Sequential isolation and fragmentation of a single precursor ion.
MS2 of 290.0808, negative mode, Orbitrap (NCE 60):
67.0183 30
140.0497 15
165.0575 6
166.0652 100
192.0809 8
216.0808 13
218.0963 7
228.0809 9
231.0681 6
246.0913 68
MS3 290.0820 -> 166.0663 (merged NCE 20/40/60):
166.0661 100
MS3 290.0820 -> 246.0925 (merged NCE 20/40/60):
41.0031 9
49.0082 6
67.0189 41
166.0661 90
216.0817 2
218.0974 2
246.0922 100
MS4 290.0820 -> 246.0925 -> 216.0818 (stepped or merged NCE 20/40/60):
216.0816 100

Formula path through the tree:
C18H12NO3- -(C6H4O3)-> C12H8N-
C18H12NO3- -(CO2)-> C17H12NO- -(CH2O)-> C16H10N-
Question: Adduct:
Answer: [M-H]-
Question: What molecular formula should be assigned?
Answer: C18H13NO3
Question: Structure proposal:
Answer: O=C(O)c1c2c(nc3ccccc13)C(=Cc1ccco1)CC2
